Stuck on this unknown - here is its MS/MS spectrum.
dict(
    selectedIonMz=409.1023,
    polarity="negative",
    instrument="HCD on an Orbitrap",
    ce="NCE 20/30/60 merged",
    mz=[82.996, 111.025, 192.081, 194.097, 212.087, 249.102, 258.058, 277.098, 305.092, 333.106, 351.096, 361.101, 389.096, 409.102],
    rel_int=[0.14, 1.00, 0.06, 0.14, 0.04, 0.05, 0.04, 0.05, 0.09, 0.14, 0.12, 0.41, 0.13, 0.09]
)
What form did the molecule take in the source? [M-H]-. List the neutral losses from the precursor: FH (hydrogen fluoride) to 389.096. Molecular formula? C22H19FN2O3S. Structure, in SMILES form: c12ccc(NC(=O)COc3ccccc3F)cc1CN(C(=O)c1cccs1)CC2.
